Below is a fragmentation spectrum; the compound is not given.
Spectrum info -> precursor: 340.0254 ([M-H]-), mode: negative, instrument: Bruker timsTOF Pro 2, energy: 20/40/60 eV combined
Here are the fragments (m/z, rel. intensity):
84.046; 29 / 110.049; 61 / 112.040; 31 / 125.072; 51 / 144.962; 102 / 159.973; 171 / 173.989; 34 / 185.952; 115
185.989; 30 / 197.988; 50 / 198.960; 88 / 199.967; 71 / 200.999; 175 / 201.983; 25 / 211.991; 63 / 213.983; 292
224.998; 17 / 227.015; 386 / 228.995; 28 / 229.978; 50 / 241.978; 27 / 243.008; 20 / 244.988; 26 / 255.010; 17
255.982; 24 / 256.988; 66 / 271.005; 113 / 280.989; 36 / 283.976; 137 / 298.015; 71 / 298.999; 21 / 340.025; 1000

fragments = 200.999 C8H7Cl2N2-; 198.960 C8H3Cl2NO-; 185.952 C7H2Cl2NO-; 159.973 C6H4Cl2N-; 144.962 C6H3Cl2-
formula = C14H13Cl2N3O3
smiles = Cc1noc(C)c1N(C)C(=O)C(=O)Nc1ccc(Cl)c(Cl)c1
